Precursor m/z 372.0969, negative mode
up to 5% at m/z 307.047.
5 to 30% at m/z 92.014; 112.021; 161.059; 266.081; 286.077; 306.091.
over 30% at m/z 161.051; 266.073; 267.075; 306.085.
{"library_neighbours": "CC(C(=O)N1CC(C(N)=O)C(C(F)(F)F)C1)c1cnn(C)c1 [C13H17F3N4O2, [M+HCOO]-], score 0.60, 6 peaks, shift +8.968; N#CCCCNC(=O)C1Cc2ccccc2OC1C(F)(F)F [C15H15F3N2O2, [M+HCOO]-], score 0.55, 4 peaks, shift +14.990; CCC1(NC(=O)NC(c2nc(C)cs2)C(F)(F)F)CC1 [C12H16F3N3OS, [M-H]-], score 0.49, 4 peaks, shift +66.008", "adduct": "[M+HCOO]-", "formula": "C15H13F4N3O", "precursor_ion": "C16H14F4N3O3-", "groups": "amide, benzene ring, pyridine, pyrrolidine, trifluoromethyl, aryl fluoride", "smiles": "NC(=O)C1CN(c2ccc3ccc(F)cc3n2)CC1C(F)(F)F", "instrument": "Bruker timsTOF Pro 2", "collision_energy": "20 eV", "ccs": "180.4"}
